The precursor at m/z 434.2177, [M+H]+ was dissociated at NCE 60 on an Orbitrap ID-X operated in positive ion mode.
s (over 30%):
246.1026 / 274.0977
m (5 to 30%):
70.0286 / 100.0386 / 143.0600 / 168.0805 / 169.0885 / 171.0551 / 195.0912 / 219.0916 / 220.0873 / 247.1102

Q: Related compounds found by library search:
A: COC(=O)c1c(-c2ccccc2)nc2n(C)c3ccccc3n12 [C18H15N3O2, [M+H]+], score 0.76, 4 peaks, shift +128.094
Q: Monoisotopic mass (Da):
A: 433.2114
Q: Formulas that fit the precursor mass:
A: C16H37ClN3O6P (-1.0 ppm), C24H27N5O3 (-2.2 ppm), C17H33F2NO9 (-4.4 ppm), C15H36ClN5O5S (-5.0 ppm); 57 CHNOPSFCl formulas within 5 ppm
Q: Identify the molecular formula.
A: C24H27N5O3
Q: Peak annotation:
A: 274.0977 C17H12N3O+, 246.1026 C16H12N3+, 168.0805 C12H10N+
Q: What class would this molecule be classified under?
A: Organoheterocyclic compounds > Diazines > Pyrimidines and pyrimidine derivatives
Q: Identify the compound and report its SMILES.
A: O=C(CCCCCCNC(=O)c1cnc(N(c2ccccc2)c2ccccc2)nc1)NO
